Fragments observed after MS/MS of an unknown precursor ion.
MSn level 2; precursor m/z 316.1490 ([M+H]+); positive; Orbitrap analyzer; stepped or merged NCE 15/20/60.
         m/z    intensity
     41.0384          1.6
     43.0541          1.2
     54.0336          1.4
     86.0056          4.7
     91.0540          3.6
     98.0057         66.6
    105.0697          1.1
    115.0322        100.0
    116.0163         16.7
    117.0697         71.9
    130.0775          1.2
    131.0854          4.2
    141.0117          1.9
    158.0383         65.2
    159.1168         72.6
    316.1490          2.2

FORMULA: C17H21N3OS
SMILES: c1cccc2c1C(C)(C)CCC2NC(=O)NCc1nccs1
